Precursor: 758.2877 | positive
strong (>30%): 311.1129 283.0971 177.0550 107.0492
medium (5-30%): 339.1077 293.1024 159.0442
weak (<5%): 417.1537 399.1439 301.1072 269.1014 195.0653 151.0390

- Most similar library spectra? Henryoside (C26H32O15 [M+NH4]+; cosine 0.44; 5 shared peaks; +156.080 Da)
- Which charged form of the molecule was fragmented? [M+NH4]+
- Neutral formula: C34H44O18
- Peak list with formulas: 339.1077 C16H19O8+; 311.1129 C15H19O7+; 177.0550 C10H9O3+; 159.0442 C10H7O2+; 107.0492 C7H7O+
- Can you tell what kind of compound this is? Organic oxygen compounds > Organooxygen compounds > Carbohydrates and carbohydrate conjugates
- Write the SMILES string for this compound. COc1cc(C=CC(=O)OC(C)(C)C(OC2OC(CO)C(O)C(O)C2O)C(=O)OCc2ccc(OC3OC(CO)C(O)C(O)C3O)cc2)ccc1O
- Instrument: Orbitrap ID-X
- Which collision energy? NCE 15%
